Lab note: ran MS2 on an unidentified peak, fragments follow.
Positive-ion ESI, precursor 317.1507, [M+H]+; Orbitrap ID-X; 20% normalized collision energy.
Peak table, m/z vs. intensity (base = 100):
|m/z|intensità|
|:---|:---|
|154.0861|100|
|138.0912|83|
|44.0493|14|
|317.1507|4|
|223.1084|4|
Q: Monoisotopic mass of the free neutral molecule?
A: 316.1423
Q: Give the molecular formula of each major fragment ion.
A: 223.1084 C11H15N2O3+; 154.0861 C8H12NO2+; 138.0912 C8H12NO+; 44.0493 C2H6N+
Q: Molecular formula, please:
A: C17H20N2O4
Q: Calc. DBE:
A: 9
Q: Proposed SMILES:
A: COc1ccc(NC(=O)NCCOc2ccccc2)c(OC)c1
